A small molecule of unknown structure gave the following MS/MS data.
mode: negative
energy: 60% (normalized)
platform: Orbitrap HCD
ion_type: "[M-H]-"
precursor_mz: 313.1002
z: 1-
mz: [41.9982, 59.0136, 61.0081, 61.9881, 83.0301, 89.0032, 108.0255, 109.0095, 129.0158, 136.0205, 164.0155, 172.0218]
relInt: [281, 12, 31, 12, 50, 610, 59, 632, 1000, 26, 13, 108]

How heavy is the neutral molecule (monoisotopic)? 314.1078
What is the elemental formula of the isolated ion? C14H15F2N2O4-
Which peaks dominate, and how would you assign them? 129.0158 C6H3F2O-, 109.0095 C6H2FO-, 89.0032 C6HO-
Any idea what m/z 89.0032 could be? C6HO-
Neutral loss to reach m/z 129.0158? C8H12N2O3
Diagnostic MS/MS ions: 41.9982 = cyanate
From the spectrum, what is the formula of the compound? C14H16F2N2O4
What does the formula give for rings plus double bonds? 7
Does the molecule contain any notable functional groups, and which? amide, phenol, benzene ring, morpholine, aryl fluoride
Putative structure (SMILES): O=C(NCCC(=O)N1CCOCC1)c1c(F)ccc(O)c1F
